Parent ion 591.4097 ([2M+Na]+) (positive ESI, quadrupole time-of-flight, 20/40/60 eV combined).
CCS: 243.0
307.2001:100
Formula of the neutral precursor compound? C15H28N2O3
Which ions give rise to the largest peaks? 307.2001 C15H28N2NaO3+
